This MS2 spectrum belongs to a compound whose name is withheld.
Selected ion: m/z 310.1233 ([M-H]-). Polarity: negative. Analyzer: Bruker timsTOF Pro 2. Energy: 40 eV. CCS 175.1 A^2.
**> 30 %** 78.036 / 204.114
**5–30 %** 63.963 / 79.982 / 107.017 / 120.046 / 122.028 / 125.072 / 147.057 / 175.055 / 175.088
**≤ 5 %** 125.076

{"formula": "C14H21N3O3S", "smiles": "CCCS(=O)(=O)N1CCC(NC(=O)c2ccncc2)CC1"}
